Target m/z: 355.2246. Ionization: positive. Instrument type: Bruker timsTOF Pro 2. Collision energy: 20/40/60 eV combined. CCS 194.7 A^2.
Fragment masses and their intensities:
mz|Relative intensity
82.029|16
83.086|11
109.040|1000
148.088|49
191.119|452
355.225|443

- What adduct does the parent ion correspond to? [M+H]+
- Predicted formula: C19H26N6O
- Functional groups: amide; pyrrolidine; pyrazole
- Identify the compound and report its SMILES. Cc1c(C(=O)N2CCCC2c2ccc(N)nn2)cnn1C1CCCCC1
